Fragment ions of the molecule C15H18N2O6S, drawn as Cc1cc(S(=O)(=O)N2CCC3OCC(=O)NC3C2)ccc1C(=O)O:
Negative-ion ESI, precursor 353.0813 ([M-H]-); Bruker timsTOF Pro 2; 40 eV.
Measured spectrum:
strong (>30%): 155.0169 [C7H7O2S-] 155.0824 [C7H11N2O2-]
medium (5-30%): 91.0547 [C7H7-] 170.0277 [C7H8NO2S-] 154.0102 [C7H6O2S-]
weak (<5%): 107.0502 [C7H7O-] 126.0561 [C6H8NO2-]
Collision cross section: 182.8
